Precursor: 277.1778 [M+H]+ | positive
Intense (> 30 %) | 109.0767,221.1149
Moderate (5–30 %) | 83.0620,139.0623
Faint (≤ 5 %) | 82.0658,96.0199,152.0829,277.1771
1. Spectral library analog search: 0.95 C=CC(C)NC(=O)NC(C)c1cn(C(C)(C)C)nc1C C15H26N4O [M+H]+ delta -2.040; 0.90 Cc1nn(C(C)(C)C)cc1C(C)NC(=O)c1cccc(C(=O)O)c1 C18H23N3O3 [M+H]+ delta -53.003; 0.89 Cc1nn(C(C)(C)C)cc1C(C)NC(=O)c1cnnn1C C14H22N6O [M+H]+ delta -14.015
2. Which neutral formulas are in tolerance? C13H20N6O (+2.4 ppm), C13H28N2S2 (+4.1 ppm), C17H24O3 (-7.3 ppm), C10H24N6OS (-9.8 ppm); 13 CHNOPSFCl formulas within 10 ppm
3. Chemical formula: C13H20N6O
4. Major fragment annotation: 221.1149 C9H13N6O+; 109.0767 C6H9N2+; 83.0620 C4H7N2+
5. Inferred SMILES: c1(C(C)NC(=O)c2c[nH]nn2)cn(C(C)(C)C)nc1C
6. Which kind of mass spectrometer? Bruker timsTOF Pro 2
7. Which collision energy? stepped 20/40/60 eV
8. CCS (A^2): 170.0
